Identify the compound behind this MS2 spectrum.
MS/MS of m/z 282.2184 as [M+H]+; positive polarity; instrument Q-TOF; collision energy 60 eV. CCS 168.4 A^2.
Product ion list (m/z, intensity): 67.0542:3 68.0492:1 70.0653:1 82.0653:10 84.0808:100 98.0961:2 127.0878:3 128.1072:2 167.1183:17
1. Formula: C15H27N3O2
2. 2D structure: CC1CN(CC2CCCN2C(=O)NC2CC2)CC(C)O1
